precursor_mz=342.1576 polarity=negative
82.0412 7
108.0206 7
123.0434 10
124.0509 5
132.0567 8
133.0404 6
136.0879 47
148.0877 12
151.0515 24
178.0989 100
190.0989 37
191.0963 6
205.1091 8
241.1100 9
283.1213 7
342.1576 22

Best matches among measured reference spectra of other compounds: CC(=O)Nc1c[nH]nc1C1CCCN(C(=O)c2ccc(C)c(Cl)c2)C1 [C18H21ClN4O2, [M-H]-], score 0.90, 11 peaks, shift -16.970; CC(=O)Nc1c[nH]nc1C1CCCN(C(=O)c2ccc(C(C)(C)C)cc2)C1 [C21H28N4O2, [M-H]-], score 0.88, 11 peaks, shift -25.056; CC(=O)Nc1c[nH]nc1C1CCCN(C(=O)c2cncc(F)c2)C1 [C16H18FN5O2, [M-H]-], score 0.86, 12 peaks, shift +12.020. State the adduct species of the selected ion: [M-H]-. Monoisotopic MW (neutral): 343.1644. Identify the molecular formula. C17H21N5O3. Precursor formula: C17H20N5O3-. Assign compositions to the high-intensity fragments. 190.0989 C10H12N3O-; 178.0989 C9H12N3O-; 136.0879 C7H10N3-. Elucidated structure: COc1ccc(C(=O)N2CCCC(c3n[nH]cc3NC(C)=O)C2)cn1. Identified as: N-{3-[1-(6-methoxypyridine-3-carbonyl)piperidin-3-yl]-1H-pyrazol-4-yl}acetamide. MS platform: Bruker timsTOF Pro 2. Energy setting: 40 eV. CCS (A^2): 182.8.
